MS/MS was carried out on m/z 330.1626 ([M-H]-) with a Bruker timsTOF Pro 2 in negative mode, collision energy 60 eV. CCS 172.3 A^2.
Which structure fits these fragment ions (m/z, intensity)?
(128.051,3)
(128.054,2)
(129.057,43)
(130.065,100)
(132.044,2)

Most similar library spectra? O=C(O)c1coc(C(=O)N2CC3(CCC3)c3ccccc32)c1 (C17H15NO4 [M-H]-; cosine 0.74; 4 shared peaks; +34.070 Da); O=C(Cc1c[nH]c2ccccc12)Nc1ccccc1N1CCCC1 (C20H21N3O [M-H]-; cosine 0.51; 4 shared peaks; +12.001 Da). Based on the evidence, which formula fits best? C18H22FN3O2. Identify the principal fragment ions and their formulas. 130.065 C9H8N-, 129.057 C9H7N-. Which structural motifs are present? amide; tertiary amine; benzene ring; indole; morpholine; pyrrolidine. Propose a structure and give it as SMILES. O=C(C1CC(F)CN1Cc1cccc2cc[nH]c12)N1CCOCC1.
